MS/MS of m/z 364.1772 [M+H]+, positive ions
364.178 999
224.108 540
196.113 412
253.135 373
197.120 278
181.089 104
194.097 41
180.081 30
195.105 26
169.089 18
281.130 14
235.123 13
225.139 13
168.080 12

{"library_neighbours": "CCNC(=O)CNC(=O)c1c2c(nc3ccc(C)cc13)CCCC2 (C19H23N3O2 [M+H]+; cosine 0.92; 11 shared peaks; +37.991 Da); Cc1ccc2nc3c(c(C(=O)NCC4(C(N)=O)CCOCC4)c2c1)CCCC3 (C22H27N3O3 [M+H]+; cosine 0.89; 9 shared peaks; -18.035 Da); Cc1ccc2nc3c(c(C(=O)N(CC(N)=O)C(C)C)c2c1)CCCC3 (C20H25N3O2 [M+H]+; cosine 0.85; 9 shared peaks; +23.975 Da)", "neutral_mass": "363.1695", "candidate_formulas": "C20H21N5O2 (+1.1 ppm), C15H21F4N5O (+4.7 ppm), C17H27F2NO3S (+5.4 ppm); 57 CHNOPSFCl formulas within 10 ppm", "formula": "C20H21N5O2", "fragments": "253.135 C16H17N2O+, 224.108 C15H14NO+, 196.113 C14H14N+", "groups": "amide, benzene ring, pyridine, pyrazole", "smiles": "Cc1ccc2nc3c(c(C(=O)NCC(=O)Nc4cn[nH]c4)c2c1)CCCC3", "instrument": "Bruker timsTOF Pro 2", "collision_energy": "20/40/60 eV combined", "ccs": "194.1"}
